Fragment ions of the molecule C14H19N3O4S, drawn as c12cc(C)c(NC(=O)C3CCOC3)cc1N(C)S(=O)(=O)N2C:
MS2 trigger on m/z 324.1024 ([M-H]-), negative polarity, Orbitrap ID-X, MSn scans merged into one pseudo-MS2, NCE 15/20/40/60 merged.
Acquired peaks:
57.0344[3] C3H5O- | 67.0187[5] C4H3O- | 85.0294[8] C4H5O2- | 145.0646[5] | 146.0723[16] | 158.0723[5] | 162.1035[23] C9H12N3- | 172.0516[6] | 196.0878[7] C12H10N3- | 212.1190[2] C13H14N3- | 214.0982[6] C12H12N3O- | 230.1296[2] C13H16N3O- | 244.1087[37] C13H14N3O2- | 260.1401[100] C14H18N3O2-
